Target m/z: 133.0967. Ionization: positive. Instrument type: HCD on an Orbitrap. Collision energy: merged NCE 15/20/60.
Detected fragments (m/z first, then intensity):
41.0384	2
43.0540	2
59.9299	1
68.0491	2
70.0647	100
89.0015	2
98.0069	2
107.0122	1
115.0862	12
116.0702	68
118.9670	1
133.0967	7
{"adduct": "[M+H]+", "formula": "C5H12N2O2", "groups": "carboxylic acid, primary amine", "smiles": "O=C(O)C(N)CCCN", "name": "L-ornithine"}
